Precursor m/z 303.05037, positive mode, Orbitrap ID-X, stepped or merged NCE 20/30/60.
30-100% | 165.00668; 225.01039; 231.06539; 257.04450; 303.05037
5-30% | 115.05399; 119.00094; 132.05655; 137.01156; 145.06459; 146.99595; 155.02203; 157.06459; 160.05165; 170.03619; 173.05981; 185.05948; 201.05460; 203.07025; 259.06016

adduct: [M+H-H2O]+
formula: C15H12O8
fragments: 257.04450 C14H9O5+, 231.06539 C13H11O4+, 203.07025 C12H11O3+
class: Benzenoids > Benzene and substituted derivatives > Benzoic acids and derivatives
groups: carboxylic acid, phenol, methoxy, benzene ring
smiles: COc1cc(O)c(C(=O)O)c(-c2c(C)cc(C(=O)O)oc2=O)c1
name: alternarian acid
main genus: Alternaria
